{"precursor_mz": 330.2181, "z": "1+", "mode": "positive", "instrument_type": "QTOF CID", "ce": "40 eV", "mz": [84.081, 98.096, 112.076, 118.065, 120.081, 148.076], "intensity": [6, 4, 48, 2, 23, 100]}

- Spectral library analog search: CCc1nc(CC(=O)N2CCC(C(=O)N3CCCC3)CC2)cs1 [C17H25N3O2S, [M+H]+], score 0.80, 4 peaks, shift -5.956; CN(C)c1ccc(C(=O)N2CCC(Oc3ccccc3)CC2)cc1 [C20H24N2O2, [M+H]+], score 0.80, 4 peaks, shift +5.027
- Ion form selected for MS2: [M+H]+
- Candidate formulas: C19H27N3O2 (+1.5 ppm), C16H28FN3O3 (-2.0 ppm), C17H32NO3P (-3.5 ppm), C18H32ClNO2 (-4.1 ppm), C16H31N3O2S (-8.7 ppm); 19 CHNOPSFCl formulas within 10 ppm
- Neutral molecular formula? C19H27N3O2
- Groups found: amide; lactam; tertiary amine; benzene ring; pyrrolidine
- Which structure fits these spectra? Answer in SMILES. CN1C(=O)CCCC1C(=O)N(CCN1CCCC1)c1ccccc1
- Compound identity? 1-methyl-6-oxo-N-phenyl-N-[2-(pyrrolidin-1-yl)ethyl]piperidine-2-carboxamide
